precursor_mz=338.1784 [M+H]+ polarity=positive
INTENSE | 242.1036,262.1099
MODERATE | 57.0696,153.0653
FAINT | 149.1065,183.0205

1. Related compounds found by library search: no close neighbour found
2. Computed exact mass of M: 337.1714
3. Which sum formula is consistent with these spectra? C16H21F2N5O
4. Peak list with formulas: 262.1099 C12H13FN5O+, 242.1036 C12H12N5O+, 57.0696 C4H9+
5. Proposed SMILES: Cc1[nH]nc(C(F)F)c1NC(=O)c1cc(C2CC2)n(C(C)(C)C)n1
6. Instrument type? Orbitrap ID-X
7. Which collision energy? NCE 30%
